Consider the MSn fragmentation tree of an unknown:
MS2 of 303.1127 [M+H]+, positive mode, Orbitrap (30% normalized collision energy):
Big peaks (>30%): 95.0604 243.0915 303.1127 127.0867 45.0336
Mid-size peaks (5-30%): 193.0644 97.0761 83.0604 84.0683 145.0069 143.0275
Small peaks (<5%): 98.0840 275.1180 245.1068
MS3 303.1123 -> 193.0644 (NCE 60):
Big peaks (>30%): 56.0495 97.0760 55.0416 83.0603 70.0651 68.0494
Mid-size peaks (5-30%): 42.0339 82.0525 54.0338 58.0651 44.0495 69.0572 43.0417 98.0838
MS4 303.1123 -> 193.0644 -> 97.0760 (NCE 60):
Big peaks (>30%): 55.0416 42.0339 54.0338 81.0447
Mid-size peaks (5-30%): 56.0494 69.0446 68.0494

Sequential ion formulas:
C11H19N4O4S+ -(C5H6N2O)-> C6H13N2O3S+ -(CH4O3S)-> C5H9N2+
{"formula": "C11H18N4O4S", "smiles": "N1(C(=O)COC)CCN(S(=O)(=O)c2cn(C)cn2)CC1"}
